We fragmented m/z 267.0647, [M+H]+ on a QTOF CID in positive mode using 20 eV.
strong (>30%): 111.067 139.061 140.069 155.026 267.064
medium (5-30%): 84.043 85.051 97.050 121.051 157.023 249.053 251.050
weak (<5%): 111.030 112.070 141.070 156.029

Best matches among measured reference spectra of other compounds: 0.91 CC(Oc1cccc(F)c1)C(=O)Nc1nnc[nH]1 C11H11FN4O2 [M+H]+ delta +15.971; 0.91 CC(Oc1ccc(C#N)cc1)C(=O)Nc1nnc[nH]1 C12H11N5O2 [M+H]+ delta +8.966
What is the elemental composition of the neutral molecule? C11H11ClN4O2
Tentative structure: c1(NC(=O)C(C)Oc2cccc(Cl)c2)nnc[nH]1
